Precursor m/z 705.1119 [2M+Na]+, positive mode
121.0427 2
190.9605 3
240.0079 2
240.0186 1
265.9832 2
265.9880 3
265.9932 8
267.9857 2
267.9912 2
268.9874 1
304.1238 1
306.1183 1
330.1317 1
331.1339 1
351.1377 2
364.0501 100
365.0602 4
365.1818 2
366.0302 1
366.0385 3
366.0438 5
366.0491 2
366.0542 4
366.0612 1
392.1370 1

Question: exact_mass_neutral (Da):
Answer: 341.0616
Question: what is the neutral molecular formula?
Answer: C12H15N5O3S2
Question: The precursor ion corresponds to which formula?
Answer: C24H30N10NaO6S4+
Question: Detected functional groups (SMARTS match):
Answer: sulfone, urea, thiophene
Question: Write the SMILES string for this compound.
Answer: CC1CC(NC(=O)Nc2cn(C)nn2)c2ccsc2S1(=O)=O
Question: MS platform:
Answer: Bruker timsTOF Pro 2
Question: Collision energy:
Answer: stepped 20/40/60 eV
Question: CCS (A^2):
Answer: 253.6
